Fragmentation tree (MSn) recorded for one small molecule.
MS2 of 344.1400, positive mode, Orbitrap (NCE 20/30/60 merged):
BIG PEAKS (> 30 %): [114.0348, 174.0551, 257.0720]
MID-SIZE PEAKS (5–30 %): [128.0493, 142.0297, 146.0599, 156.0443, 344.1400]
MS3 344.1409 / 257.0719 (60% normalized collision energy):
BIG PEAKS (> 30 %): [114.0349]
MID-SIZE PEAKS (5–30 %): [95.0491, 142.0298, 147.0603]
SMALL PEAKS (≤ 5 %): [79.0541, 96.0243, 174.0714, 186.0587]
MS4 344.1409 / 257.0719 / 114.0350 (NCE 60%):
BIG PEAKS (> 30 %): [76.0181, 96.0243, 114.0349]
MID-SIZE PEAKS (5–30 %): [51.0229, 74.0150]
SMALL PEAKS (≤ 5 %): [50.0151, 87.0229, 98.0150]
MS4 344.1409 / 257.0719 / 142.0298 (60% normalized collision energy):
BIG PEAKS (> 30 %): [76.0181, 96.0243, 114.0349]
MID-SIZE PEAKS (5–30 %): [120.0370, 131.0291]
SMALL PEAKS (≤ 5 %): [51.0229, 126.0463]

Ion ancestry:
C18H19FN3O3+, minus C4H9NO gives C14H10FN2O2+
ADDUCT	[M+H]+
FORMULA	C18H18FN3O3
SMILES	Cc1ccc(NC(=O)c2ccc(F)cn2)cc1C(=O)N1CCOCC1
